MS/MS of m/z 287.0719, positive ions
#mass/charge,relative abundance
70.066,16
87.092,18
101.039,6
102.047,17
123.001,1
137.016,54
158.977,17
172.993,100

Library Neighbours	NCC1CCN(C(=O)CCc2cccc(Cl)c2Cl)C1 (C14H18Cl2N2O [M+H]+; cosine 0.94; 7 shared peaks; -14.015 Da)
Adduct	[M+H]+
Neutral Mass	286.0640
Formula	C13H16Cl2N2O
Precursor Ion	C13H17Cl2N2O+
Fragments	172.993 C8H7Cl2+; 137.016 C8H6Cl+; 87.092 C4H11N2+
Diagnostic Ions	70.066 = pyrrolinium (proline/pyrrolidine immonium)
Groups	amide, primary amine, benzene ring, pyrrolidine, aryl chloride
Smiles	C1CC(N)CN1C(=O)CCc1cccc(Cl)c1Cl
Name	1-[(3R)-3-aminopyrrolidin-1-yl]-3-(2,3-dichlorophenyl)propan-1-one
Instrument	Bruker timsTOF Pro 2
Collision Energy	40 eV
Ccs	159.7
